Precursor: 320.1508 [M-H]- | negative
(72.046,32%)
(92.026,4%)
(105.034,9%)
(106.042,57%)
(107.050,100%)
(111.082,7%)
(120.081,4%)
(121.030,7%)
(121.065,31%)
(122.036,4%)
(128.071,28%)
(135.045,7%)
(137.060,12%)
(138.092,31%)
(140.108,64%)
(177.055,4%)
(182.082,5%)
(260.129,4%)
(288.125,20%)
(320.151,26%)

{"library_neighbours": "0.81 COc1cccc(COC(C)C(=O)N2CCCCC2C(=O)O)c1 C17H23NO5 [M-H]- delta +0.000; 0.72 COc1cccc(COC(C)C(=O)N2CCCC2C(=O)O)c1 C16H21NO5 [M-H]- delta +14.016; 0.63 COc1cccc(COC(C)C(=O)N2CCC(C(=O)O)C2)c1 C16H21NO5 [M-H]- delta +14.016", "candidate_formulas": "C17H23NO5 (+1.4 ppm), C7H22ClF2N9O (-7.2 ppm), C14H27NO5S (-9.1 ppm); 28 CHNOPSFCl formulas within 10 ppm", "formula": "C17H23NO5", "fragments": "140.108 C8H14NO-; 107.050 C7H7O-; 106.042 C7H6O-", "smiles": "COc1cccc(COC(C)C(=O)N2CCC(C(=O)O)CC2)c1", "instrument": "Bruker timsTOF Pro 2", "collision_energy": "40 eV", "ccs": "177.0"}
